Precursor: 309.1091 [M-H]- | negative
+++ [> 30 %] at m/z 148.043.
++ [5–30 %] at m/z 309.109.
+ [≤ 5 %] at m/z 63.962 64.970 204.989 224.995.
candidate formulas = C12H20F2N2O3S (+0.3 ppm), C10H15ClN10 (-1.9 ppm), C11H19FN2O7 (-4.0 ppm); 21 CHNOPSFCl formulas within 5 ppm
formula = C12H20F2N2O3S
precursor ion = C12H19F2N2O3S-
fragments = 148.043 C5H10NO2S-, 63.962 O2S-
smiles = C1CN(C(=O)NC2CCC(F)(F)CC2)CCCS1(=O)=O
instrument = Orbitrap ID-X
collision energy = NCE 20
